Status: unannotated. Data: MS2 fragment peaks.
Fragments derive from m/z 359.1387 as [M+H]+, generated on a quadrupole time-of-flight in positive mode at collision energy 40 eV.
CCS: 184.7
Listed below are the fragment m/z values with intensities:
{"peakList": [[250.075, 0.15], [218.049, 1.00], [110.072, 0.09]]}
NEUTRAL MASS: 358.1309
FORMULA: C17H19ClN6O
RDBE: 11
SMILES: COC1CC(c2nnc3n2CCC3)N(c2ncc(Cl)c(C)c2C#N)C1
